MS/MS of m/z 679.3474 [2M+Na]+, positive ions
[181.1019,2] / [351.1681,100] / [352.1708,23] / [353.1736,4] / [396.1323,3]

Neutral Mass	328.1787
Formula	C19H24N2O3
Precursor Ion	C38H48N4NaO6+
Fragments	351.1681 C19H24N2NaO3+
Rdbe	9
Smiles	O=C1CCc2ccccc2N1CCC(=O)N1CCOCC1C1CC1
Instrument	Bruker timsTOF Pro 2
Collision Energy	40 eV
Ccs	261.8
